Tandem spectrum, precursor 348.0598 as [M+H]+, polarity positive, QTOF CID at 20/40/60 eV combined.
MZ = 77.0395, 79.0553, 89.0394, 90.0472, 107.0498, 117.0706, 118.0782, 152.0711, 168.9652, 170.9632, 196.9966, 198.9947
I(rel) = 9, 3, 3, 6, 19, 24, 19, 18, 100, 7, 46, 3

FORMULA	C17H18BrNO2
DIAGNOSTIC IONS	77.0395 = phenyl
SMILES	CCC(NC(=O)COc1ccccc1)c1ccc(Br)cc1
NAME	N-[1-(4-bromophenyl)propyl]-2-phenoxyacetamide
